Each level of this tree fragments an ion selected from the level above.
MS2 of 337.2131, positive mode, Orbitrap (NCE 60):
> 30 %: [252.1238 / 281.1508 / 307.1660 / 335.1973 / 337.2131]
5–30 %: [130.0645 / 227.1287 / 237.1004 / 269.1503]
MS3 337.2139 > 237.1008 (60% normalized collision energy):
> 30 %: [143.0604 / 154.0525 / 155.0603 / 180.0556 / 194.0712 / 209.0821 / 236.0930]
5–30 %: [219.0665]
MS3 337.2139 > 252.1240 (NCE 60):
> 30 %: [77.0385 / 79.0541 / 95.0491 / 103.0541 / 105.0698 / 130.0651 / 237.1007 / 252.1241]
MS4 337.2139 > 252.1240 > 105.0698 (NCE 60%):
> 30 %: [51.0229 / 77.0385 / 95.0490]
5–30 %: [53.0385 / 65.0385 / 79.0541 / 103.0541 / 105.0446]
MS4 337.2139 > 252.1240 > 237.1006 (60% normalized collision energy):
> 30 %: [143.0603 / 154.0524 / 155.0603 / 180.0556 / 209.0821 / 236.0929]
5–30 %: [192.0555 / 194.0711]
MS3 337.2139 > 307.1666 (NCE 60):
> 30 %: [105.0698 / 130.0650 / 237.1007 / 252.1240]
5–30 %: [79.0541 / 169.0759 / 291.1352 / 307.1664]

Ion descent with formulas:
C19H25N6+ -(C6H14N)-> C13H11N5+
C19H25N6+ -(C5H11N)-> C14H14N5+ -(C6H5N5)-> C8H9+
C19H25N6+ -(C5H11N)-> C14H14N5+ -(CH3)-> C13H11N5+
C19H25N6+ -(C2H6)-> C17H19N6+
ADDUCT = [M+H]+
FORMULA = C19H24N6
SMILES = Cc1ccc(Nc2nc(N3CCCCC3)nc3c2cnn3C)c(C)c1
